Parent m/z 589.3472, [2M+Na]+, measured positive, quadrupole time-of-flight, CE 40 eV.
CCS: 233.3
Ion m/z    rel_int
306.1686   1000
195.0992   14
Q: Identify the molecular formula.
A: C15H25NO4
Q: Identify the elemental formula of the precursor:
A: C30H50N2NaO8+
Q: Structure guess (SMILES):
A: COCCC1(C(=O)N2CCC(C(=O)O)CC2)CCCC1
Q: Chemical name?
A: 1-[1-(2-methoxyethyl)cyclopentanecarbonyl]piperidine-4-carboxylic acid
